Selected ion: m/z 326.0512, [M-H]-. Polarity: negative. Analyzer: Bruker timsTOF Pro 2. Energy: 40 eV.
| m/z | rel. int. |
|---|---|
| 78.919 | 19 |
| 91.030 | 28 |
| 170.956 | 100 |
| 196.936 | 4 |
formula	C13H18BrN3O2
smiles	CC(C)(O)CN(C(=O)Nc1ccncc1Br)C1CC1
